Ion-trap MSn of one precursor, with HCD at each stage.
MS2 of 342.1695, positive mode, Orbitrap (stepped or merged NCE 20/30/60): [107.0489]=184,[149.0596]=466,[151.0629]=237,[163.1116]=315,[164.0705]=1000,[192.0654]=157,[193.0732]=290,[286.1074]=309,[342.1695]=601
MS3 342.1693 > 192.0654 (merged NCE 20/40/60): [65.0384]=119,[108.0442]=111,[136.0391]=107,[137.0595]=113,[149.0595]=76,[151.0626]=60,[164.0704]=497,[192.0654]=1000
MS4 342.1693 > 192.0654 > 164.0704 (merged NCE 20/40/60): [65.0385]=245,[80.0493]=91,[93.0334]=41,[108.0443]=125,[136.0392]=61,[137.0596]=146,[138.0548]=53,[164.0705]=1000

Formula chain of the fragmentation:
C20H24NO4+ -(C10H14O)-> C10H10NO3+ -(CO)-> C9H10NO2+
Q: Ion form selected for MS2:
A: [M+H]+
Q: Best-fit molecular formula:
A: C20H23NO4
Q: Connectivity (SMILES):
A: CCC(C)c1ccc(OCC(=O)Nc2ccc3c(c2)OCCO3)cc1
